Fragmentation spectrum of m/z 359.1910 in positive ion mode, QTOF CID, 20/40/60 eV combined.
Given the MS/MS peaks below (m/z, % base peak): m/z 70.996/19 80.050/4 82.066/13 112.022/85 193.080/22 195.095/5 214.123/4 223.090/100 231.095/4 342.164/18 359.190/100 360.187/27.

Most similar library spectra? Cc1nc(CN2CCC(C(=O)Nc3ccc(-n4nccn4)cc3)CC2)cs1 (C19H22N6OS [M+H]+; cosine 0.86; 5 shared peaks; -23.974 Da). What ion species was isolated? [M+H]+. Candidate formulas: C19H26N4OS (+2.8 ppm), C11H22N10O4 (+3.3 ppm), C11H22F4N8O (-4.3 ppm); 54 CHNOPSFCl formulas within 10 ppm. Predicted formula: C19H26N4OS. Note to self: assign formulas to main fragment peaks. 342.164 C19H24N3OS+; 223.090 C11H15N2OS+; 214.123 C14H16NO+; 195.095 C10H15N2S+; 193.080 C10H13N2S+; 112.022 C5H6NS+; 82.066 C5H8N+; 80.050 C5H6N+. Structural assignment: Cc1cc(CN)cc(NC(=O)C2CCN(Cc3csc(C)n3)CC2)c1.
